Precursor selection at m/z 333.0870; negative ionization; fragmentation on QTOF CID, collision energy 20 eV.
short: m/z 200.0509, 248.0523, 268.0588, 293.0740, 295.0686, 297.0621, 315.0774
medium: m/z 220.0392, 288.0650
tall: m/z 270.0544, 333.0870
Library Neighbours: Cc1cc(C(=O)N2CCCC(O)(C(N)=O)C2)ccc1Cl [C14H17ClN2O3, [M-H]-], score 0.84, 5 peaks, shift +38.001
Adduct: [M-H]-
Formula: C14H14F4N2O3
Precursor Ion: C14H13F4N2O3-
Smiles: c1(C(F)(F)F)cc(F)cc(C(=O)N2CCCC(O)(C(N)=O)C2)c1
